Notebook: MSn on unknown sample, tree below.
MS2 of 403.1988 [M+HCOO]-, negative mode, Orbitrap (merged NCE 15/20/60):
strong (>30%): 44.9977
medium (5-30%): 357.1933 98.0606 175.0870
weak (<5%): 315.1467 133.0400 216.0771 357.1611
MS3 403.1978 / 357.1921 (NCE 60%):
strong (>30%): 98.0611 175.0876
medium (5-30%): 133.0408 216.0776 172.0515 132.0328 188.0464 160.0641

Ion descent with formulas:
C20H27N4O5-, minus CH2O2 gives C19H25N4O3-
Which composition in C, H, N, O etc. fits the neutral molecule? C19H26N4O3
Proposed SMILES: c1cc2c(cc1C(=O)NCC(C)N1CCCCC1=O)NC(=O)CCN2C
